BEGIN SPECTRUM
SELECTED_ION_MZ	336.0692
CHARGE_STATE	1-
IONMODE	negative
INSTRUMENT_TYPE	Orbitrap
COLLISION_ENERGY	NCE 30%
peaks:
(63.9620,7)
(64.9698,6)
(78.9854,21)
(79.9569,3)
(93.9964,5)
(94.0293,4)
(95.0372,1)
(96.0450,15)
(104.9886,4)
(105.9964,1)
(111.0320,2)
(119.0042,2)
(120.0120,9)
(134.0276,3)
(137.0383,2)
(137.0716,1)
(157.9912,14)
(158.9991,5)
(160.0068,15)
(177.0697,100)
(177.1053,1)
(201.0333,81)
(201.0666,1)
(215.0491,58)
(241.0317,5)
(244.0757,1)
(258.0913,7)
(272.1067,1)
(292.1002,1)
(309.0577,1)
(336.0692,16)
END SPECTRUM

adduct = [M-H]-
formula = C11H19N3O5S2
fragments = 215.0491 C8H11N2O3S-, 201.0333 C7H9N2O3S-, 177.0697 C6H13N2O2S-
groups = sulfonamide; piperazine
smiles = Cc1cc(CS(=O)(=O)N2CCN(S(C)(=O)=O)C(C)C2)on1
